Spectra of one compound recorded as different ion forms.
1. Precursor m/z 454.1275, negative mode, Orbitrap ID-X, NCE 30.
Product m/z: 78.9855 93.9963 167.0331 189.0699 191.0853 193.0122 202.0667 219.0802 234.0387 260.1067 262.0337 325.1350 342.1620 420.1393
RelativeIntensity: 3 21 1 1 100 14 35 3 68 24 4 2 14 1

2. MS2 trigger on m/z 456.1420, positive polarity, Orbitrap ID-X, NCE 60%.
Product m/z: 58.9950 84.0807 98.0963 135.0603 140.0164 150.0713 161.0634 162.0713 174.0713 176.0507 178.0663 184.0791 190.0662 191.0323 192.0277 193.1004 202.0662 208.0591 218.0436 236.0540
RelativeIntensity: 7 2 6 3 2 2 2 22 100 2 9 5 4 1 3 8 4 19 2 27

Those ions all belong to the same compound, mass 455.1348 from 454.1275 as [M-H]-; 455.1347 from 456.1420 as [M+H]+.
Formula	C20H26FN3O4S2
Fragments	from the [M+H]+ precursor, 236.0540 C12H11FNOS+; 208.0591 C11H11FNS+; 178.0663 C10H9FNO+; 174.0713 C11H9FN+; 162.0713 C10H9FN+
Smiles	CS(=O)(=O)NCC1CCCCN1C(=O)C1CSC2(c3ccc(F)cc3)CCC(=O)N12
